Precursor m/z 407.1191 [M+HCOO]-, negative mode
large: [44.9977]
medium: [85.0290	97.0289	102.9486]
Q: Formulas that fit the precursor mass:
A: C14H23ClF4N2S (+0.7 ppm), C15H22O10 (-1.1 ppm), C11H19ClN8O4 (-2.4 ppm), C12H22N6O3S2 (+3.9 ppm), C16H18N4O6 (-4.8 ppm); 52 CHNOPSFCl formulas within 5 ppm
Q: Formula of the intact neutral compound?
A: C15H22O10
Q: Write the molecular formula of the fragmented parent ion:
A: C16H23O12-
Q: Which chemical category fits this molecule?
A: Carbohydrates and carbohydrate conjugates
Q: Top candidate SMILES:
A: OCC1OC(OC2OC=CC3C(O)C4OC4(CO)C23)C(O)C(O)C1O
Q: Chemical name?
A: Catalpol
Q: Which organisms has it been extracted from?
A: Rehmannia glutinosa, Argylia radiata, Veronica austriaca, Veronica turrilliana and 124 more
Q: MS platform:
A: Orbitrap ID-X
Q: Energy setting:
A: 60% (normalized)
